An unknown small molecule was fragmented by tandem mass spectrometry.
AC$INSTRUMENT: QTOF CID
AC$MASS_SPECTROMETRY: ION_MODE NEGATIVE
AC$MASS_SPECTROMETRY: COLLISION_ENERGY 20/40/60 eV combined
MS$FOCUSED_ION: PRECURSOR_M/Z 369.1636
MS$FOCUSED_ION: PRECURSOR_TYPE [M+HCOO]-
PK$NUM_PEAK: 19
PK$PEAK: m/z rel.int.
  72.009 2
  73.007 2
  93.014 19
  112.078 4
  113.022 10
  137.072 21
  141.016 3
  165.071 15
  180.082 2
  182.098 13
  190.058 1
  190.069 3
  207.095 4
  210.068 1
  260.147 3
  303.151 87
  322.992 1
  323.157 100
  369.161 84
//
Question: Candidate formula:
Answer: C17H22F2N2O2
Question: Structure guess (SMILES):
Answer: CCCC(NC(=O)NC1C=CC(CO)C1)c1ccc(F)cc1F
